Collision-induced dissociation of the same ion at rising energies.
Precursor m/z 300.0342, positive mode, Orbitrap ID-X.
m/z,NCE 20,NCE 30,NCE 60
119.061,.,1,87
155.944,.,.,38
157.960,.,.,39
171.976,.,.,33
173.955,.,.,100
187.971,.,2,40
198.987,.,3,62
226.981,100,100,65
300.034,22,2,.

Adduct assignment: [M+H]+
Major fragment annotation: 226.981 C8H8BrN2O+; 198.987 C7H8BrN2+; 157.960 C5H5BrN+; 155.944 C5H3BrN+; 119.061 C7H7N2+
Give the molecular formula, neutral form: C11H14BrN3O2
Tentative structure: CN(C)c1ncc(Br)cc1C(=O)N1CC(O)C1
